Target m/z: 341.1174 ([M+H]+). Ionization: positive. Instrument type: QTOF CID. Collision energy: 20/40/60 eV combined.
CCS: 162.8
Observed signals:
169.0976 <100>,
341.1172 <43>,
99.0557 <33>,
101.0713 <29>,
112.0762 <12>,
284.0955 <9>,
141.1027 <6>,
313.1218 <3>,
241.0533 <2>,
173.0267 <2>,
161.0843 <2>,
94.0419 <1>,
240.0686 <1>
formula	C15H20N2O5S
name	4-[4-(4-methanesulfonylphenoxy)butanoyl]piperazin-2-one
smiles	C1C(=O)NCCN1C(=O)CCCOc1ccc(S(C)(=O)=O)cc1
